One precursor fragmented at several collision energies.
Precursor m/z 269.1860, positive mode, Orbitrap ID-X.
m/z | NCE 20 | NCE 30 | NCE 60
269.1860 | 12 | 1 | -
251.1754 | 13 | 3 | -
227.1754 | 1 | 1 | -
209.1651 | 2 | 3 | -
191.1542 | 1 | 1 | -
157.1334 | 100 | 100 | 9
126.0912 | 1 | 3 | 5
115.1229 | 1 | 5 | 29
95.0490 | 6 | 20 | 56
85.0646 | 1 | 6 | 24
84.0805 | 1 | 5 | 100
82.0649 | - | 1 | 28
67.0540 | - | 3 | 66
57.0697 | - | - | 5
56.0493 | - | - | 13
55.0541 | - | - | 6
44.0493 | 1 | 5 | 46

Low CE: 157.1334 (C8H17N2O+) most intense. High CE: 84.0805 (C5H10N+) most intense.
Q: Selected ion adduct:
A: [M+H]+
Q: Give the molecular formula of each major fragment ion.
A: 251.1754 C14H23N2O2+, 157.1334 C8H17N2O+, 115.1229 C6H15N2+, 95.0490 C6H7O+, 85.0646 C5H9O+, 84.0805 C5H10N+, 82.0649 C5H8N+, 67.0540 C5H7+
Q: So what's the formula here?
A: C14H24N2O3
Q: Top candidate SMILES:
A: CC(=O)N1CCC(CN(C)C(=O)C2(O)CCCC2)C1
